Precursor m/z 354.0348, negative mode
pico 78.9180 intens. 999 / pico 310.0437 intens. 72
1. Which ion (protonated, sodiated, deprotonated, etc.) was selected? [M-H]-
2. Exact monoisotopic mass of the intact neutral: 355.0419
3. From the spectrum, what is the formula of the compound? C15H18BrNO4
4. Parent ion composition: C15H17BrNO4-
5. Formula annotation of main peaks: 310.0437 C14H17BrNO2-; 78.9180 Br-
6. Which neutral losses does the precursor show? CO2 (carbon dioxide) to 310.0437
7. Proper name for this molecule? 1-[3-bromo-5-(propan-2-yloxy)benzoyl]pyrrolidine-3-carboxylic acid
8. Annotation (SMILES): CC(C)Oc1cc(Br)cc(C(=O)N2CCC(C(=O)O)C2)c1
9. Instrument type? Bruker timsTOF Pro 2
10. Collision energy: 40 eV
11. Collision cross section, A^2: 176.8
